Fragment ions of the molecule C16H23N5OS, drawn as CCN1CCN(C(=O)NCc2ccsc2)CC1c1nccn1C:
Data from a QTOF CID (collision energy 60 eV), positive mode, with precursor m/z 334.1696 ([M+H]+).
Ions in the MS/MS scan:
83.0613 659
84.0815 335
96.0687 66
97.0113 578
97.0767 999
99.0925 39
109.0766 21
111.0922 569
112.1000 708
113.1073 281
140.0822 44
155.1062 232
180.0724 24
CCS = 174.9
